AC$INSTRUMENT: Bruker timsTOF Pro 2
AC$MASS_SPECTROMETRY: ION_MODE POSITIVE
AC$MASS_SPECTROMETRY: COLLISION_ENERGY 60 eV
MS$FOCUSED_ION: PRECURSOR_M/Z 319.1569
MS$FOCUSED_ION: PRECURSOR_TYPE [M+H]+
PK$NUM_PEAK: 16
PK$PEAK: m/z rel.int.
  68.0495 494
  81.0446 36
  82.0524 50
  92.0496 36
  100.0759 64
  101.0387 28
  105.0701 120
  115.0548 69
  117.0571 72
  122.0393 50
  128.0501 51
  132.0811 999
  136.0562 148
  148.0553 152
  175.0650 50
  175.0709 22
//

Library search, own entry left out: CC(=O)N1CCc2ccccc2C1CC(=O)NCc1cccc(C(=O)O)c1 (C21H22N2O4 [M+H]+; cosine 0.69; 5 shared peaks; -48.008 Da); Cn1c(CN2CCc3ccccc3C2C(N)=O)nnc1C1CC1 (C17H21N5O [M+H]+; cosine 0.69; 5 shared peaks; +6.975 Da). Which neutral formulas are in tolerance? C16H19FN4O2 (+1.3 ppm), C11H22F4N4S (-1.6 ppm), C16H22N4OS (-5.7 ppm), C16H24F2O2S (+9.8 ppm); 38 CHNOPSFCl formulas within 10 ppm. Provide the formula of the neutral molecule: C16H19FN4O2. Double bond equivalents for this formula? 9. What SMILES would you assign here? COC1CNC(C(=O)Nc2cnn(-c3ccccc3F)c2C)C1. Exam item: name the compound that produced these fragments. (2R,4R)-N-[1-(2-fluorophenyl)-5-methyl-1H-pyrazol-4-yl]-4-methoxypyrrolidine-2-carboxamide.
